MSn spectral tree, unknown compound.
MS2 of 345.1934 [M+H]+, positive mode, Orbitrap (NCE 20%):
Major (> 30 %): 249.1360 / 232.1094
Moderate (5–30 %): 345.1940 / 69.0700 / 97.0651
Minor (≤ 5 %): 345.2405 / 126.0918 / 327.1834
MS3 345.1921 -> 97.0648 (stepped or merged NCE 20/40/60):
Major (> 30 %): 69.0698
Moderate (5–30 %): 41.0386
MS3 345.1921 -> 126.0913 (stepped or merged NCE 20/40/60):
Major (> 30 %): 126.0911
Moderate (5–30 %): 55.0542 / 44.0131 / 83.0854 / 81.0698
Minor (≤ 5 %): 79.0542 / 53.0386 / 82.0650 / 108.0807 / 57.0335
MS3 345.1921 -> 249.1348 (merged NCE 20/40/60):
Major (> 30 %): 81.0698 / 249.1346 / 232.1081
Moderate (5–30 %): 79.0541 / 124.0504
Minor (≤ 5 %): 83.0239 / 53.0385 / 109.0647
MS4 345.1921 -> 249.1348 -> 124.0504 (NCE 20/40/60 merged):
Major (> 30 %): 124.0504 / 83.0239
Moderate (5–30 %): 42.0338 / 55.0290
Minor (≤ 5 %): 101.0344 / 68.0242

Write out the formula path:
C18H25N4O3+ -(C12H16N4O2)-> C6H9O+
C18H25N4O3+ -(C11H13N3O2)-> C7H12NO+
C18H25N4O3+ -(C6H8O)-> C12H17N4O2+ -(C7H11NO)-> C5H6N3O+
Formula	C18H24N4O3
Smiles	O=C(NC1CCC(c2nc(-c3coc(C)n3)no2)CC1)C1CCCC1
